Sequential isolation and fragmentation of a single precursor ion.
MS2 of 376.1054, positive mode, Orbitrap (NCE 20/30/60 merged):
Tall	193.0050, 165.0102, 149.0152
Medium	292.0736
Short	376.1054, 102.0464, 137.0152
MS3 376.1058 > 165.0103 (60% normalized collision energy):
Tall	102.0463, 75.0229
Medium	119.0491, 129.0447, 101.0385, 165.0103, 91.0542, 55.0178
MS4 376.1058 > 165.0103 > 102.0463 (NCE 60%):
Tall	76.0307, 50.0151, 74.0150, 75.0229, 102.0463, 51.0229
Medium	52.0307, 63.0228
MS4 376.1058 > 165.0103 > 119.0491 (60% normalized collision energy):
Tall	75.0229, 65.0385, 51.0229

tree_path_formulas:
C18H19ClN3O4+ -(C9H13N3O3)-> C9H6ClO+ -(CClO)-> C8H6+
Adduct	[M+H]+
Formula	C18H18ClN3O4
Name	2-[(2R,4R)-1-(6-chloro-2H-chromene-3-carbonyl)-4-methoxypyrrolidin-2-yl]-5-methyl-1,3,4-oxadiazole
Smiles	COC1CC(c2nnc(C)o2)N(C(=O)C2=Cc3cc(Cl)ccc3OC2)C1
